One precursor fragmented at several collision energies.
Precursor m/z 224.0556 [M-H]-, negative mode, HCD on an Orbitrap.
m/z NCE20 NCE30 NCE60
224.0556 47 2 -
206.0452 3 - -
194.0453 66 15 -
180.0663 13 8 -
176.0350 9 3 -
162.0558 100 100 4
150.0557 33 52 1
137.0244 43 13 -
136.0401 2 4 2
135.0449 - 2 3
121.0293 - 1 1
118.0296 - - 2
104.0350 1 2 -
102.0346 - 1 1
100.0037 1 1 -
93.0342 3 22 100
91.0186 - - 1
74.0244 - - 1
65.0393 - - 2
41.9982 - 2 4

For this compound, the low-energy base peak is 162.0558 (C9H8NO2-) and the high-energy base peak is 93.0342 (C6H5O-).
Propose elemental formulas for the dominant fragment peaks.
194.0453 C9H8NO4-; 180.0663 C9H10NO3-; 162.0558 C9H8NO2-; 150.0557 C8H8NO2-; 93.0342 C6H5O-
State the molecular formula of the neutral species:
C10H11NO5
Molecule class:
Benzoic acids and derivatives
Biosynthetic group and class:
Amino acids and Peptides > Small peptides > Dipeptides
Deduced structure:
O=C(NC(CO)C(=O)O)c1ccccc1O
Q: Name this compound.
Madurastatin B2
